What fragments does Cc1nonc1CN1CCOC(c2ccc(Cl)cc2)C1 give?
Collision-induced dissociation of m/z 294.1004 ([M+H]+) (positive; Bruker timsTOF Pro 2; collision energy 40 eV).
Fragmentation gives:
103.0548	4 [C8H7+]
125.0157	3 [C7H6Cl+]
130.0657	26 [C9H8N+]
131.0734	32 [C9H9N+]
139.0317	7 [C8H8Cl+]
144.0815	5 [C10H10N+]
153.0346	7
154.0424	4 [C8H9ClN+]
164.0271	13 [C9H7ClN+]
166.0424	100 [C9H9ClN+]
174.0922	10 [C11H12NO+]
175.0991	5
192.0578	4 [C11H11ClN+]
193.0543	3
197.0613	23
210.0688	18 [C11H13ClNO+]
237.0795	3
CCS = 172.1
